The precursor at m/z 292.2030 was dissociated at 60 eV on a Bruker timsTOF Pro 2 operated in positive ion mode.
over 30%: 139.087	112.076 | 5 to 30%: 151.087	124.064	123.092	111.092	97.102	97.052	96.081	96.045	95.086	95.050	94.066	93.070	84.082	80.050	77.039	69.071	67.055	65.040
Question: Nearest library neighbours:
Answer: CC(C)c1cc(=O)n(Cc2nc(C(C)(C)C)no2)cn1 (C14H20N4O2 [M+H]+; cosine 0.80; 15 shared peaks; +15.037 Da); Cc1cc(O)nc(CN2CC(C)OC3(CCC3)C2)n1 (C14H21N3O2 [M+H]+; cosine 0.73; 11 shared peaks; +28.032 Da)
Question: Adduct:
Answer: [M+H]+
Question: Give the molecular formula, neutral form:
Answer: C16H25N3O2
Question: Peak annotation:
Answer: 139.087 C7H11N2O+; 112.076 C6H10NO+; 95.086 C7H11+; 95.050 C6H7O+; 67.055 C5H7+
Question: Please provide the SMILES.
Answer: CC1CCC(NC(=O)Cn2cnc(C(C)C)cc2=O)CC1
